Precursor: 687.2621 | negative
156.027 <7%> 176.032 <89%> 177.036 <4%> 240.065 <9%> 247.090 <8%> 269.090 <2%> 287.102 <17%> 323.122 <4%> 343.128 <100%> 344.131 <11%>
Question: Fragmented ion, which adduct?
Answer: [2M-H]-
Question: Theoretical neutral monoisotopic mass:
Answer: 344.1348
Question: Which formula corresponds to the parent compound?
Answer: C16H19F3N2O3
Question: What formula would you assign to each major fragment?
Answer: 343.128 C16H18F3N2O3-; 323.122 C16H17F2N2O3-; 156.027 C7H4F2NO-
Question: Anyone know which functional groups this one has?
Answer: amide; phenol; benzene ring; piperidine; trifluoromethyl
Question: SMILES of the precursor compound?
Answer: CCC(=O)N1CCCC(C(=O)Nc2cc(C(F)(F)F)ccc2O)C1
Question: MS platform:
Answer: Bruker timsTOF Pro 2
Question: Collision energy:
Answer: 60 eV
Question: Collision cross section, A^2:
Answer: 249.9
